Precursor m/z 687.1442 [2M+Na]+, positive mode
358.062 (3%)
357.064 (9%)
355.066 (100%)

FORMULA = C15H16N4OS2
FRAGMENTS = 355.066 C15H16N4NaOS2+
INSTRUMENT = Bruker timsTOF Pro 2
COLLISION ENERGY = 20 eV
CCS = 247.1
